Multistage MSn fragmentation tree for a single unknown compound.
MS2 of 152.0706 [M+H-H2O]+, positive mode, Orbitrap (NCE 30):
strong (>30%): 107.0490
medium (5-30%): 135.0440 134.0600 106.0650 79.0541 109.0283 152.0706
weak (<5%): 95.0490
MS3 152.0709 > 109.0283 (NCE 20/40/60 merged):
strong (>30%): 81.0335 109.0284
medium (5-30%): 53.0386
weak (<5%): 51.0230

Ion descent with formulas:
C8H10NO2+ -(C2H5N)-> C6H5O2+
- Anyone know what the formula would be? C8H11NO3
- Which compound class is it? Phenols / Benzenediols
- Give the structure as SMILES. NCC(O)c1ccc(O)c(O)c1
- Compound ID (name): norepinephrine
- Detected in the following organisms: Vicia faba, Portulaca oleracea and others
